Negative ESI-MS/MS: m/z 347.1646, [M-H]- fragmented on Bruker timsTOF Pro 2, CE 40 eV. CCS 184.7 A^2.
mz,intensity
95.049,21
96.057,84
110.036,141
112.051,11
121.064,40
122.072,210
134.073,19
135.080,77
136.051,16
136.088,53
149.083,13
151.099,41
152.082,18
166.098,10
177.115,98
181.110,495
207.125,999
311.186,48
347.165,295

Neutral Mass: 348.1717
Formula: C18H25ClN4O
Fragments: 207.125 C10H15N4O-; 181.110 C8H13N4O-; 122.072 C6H8N3-
Smiles: Cc1nnc(C2OCCC2CNC(C)c2cc(C)c(C)cc2Cl)[nH]1
Name: [1-(2-chloro-4,5-dimethylphenyl)ethyl]({[(2S,3S)-2-(5-methyl-4H-1,2,4-triazol-3-yl)oxolan-3-yl]methyl})amine
